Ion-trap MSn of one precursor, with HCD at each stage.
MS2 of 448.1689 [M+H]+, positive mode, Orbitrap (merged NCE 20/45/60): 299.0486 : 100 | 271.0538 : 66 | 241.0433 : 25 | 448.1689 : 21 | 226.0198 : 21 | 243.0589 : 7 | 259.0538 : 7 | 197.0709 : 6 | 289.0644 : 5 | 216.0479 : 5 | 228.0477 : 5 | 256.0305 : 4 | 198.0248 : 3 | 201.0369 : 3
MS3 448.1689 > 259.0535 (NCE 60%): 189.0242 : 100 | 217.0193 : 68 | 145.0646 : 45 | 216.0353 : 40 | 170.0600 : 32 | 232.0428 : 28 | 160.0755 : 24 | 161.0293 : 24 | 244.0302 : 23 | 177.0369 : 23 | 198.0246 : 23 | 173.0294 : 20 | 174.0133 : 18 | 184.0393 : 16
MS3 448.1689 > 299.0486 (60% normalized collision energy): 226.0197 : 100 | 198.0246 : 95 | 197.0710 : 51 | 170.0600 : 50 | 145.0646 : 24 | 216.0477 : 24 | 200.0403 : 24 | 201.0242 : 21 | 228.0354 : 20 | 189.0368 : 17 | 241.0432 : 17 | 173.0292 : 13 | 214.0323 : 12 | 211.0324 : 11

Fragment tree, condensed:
C25H26N3O3S+ -(C12H15NO)-> C13H11N2O2S+
C25H26N3O3S+ -(C10H15N)-> C15H11N2O3S+
Composition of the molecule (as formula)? C25H25N3O3S. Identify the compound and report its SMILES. CCc1cccc(CC)c1NC(=O)Cn1cnc2scc(-c3ccc(OC)cc3)c2c1=O.
